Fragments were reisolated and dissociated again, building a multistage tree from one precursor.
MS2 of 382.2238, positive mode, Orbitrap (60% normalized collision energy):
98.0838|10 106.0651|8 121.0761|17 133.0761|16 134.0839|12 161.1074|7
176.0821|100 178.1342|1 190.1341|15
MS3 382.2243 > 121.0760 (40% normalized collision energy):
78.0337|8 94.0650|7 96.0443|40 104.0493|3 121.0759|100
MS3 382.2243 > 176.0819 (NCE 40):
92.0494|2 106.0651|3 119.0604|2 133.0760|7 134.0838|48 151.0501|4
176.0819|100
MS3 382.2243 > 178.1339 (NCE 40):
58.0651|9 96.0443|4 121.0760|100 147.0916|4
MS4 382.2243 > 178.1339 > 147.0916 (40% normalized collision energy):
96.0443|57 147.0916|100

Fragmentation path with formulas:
C21H28N5O2+ -(C14H19N3O2)-> C7H9N2+
C21H28N5O2+ -(C12H18N2O)-> C9H10N3O+
C21H28N5O2+ -(C11H12N2O2)-> C10H16N3+ -(CH5N)-> C9H11N2+
{"adduct": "[M+H]+", "formula": "C21H27N5O2", "smiles": "CN1CCN(c2ccc(CNC(=O)NC3c4ccccc4CC3O)cn2)CC1"}
